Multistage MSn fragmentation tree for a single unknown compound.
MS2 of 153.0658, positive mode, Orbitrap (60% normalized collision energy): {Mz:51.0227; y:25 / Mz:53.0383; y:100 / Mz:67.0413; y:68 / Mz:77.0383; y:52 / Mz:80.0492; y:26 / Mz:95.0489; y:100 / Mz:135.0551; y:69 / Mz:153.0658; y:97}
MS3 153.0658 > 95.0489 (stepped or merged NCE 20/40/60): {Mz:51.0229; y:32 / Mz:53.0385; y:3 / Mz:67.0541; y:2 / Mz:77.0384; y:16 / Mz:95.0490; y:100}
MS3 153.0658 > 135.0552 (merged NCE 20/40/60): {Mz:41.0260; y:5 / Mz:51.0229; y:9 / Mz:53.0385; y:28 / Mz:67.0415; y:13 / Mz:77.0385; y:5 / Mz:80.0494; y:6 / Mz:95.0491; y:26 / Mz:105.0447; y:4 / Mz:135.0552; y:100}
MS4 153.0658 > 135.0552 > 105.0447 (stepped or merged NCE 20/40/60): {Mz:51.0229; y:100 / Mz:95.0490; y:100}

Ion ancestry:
C7H9N2O2+ -(CH2N2O)-> C6H7O+
C7H9N2O2+ -(H2O)-> C7H7N2O+ -(CH2O)-> C6H5N2+
Q: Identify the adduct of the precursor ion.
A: [M+H]+
Q: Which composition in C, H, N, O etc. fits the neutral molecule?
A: C7H8N2O2
Q: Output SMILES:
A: O=C(O)c1n[nH]c2c1CCC2
